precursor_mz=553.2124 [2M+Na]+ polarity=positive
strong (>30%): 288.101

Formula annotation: C14H16FNO3
Which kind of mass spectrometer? Bruker timsTOF Pro 2
Energy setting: stepped 20/40/60 eV
CCS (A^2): 227.1
